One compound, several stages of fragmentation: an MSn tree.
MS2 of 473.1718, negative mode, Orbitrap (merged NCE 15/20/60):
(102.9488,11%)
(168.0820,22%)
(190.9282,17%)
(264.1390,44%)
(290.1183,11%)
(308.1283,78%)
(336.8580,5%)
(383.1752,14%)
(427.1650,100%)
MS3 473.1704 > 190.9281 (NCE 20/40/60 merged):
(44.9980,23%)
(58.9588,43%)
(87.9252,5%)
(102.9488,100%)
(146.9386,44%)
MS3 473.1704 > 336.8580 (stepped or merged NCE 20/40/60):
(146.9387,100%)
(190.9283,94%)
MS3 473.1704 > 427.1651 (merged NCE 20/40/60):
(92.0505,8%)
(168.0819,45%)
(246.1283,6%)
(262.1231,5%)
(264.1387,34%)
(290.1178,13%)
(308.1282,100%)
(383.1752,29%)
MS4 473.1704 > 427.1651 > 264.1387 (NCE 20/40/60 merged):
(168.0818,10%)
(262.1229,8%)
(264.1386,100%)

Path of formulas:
C27H25N2O6- -(CH2O2)-> C26H23N2O4- -(C8H5NO3)-> C18H18NO-
Adduct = [M+HCOO]-
Formula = C26H24N2O4
Class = Carbonyl compounds
Smiles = c1(C(=O)C2CCCC2C(=O)O)ccc(-c2ccc(NC(=O)Nc3ccccc3)cc2)cc1
